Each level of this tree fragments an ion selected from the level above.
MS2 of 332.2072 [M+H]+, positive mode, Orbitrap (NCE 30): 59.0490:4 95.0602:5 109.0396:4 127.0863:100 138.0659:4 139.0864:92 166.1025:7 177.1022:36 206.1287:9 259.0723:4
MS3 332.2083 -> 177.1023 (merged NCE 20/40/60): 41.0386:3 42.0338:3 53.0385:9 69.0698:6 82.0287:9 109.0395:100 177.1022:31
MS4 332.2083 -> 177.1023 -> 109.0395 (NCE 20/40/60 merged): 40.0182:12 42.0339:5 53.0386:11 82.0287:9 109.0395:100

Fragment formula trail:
C17H26N5O2+ -(C7H13N3O)-> C10H13N2O+ -(C5H8)-> C5H5N2O+
1. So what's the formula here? C17H25N5O2
2. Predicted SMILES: COCCn1cc(CNC(=O)c2cnn(C3CCCC3)c2C)cn1
